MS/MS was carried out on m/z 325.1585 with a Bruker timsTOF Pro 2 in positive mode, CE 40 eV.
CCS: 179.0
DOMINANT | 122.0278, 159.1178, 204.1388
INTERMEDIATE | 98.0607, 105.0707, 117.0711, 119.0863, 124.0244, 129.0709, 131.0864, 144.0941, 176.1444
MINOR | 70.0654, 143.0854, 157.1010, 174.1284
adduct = [M+H]+
formula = C16H24N2O3S
smiles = Cc1ccc(C2CCN(C(=O)CN(C)S(C)(=O)=O)C2)c(C)c1
